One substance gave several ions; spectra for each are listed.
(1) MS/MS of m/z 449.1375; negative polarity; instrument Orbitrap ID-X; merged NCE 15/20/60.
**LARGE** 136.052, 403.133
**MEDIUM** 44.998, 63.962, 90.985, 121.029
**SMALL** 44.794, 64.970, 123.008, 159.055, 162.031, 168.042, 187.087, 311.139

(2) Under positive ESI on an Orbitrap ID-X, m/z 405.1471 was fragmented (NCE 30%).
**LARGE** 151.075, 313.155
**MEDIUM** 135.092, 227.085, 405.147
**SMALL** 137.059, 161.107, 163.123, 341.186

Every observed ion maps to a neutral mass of 404.1393 from 449.1375 as [M+HCOO]-, 404.1398 from 405.1471 as [M+H]+.
1. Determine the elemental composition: C20H24N2O5S
2. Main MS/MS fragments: from the [M+HCOO]- precursor, 136.052 C8H8O2-, 121.029 C7H5O2-, 90.985 C2H3O2S-, 63.962 O2S-
3. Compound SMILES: COc1ccc(CC(=O)Nc2cc(N3CCCS3(=O)=O)ccc2C)cc1OC
